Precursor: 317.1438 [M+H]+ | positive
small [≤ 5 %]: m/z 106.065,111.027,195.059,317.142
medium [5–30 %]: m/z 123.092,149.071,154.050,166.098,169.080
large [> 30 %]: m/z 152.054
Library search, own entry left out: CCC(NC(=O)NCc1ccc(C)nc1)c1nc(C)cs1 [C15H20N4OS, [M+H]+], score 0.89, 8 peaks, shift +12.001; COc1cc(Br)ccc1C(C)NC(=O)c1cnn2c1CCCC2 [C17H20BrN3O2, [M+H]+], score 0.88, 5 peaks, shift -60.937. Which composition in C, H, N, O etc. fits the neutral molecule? C16H20N4OS. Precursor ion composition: C16H21N4OS+. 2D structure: c1ccc(CCNC(=O)NC2CCCc3nc(C)sc32)nc1. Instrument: Bruker timsTOF Pro 2. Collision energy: 20 eV. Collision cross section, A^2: 177.5.
